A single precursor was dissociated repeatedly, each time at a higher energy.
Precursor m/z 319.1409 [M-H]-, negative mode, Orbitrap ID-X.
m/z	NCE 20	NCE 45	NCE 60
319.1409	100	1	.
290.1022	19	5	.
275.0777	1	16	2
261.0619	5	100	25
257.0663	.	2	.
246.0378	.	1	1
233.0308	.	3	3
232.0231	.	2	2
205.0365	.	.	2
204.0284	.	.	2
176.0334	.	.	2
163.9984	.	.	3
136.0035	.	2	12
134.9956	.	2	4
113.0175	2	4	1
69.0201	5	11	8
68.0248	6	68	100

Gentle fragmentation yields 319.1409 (C15H19N4O4-) as the main ion, while stronger fragmentation makes 68.0248 (C2H2N3-) the main ion.
FRAGMENTS	290.1022 C13H14N4O4-, 275.0777 C12H11N4O4-, 261.0619 C11H9N4O4-, 68.0248 C2H2N3-
FORMULA	C15H20N4O4
SMILES	CCOc1cc(C(=O)Nn2cnnc2)cc(OCC)c1OCC
